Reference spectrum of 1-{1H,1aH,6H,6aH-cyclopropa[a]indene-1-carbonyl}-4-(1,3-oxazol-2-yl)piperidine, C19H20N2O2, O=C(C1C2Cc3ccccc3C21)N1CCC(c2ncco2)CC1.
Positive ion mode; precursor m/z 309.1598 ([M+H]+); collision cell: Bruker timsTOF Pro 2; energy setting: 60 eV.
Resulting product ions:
82.066 : 5
94.066 : 6
95.073 : 6
96.081 : 3
110.060 : 5
115.055 : 3
127.055 : 34
128.062 : 100
129.070 : 55
136.076 : 4
151.087 : 4
153.103 : 7
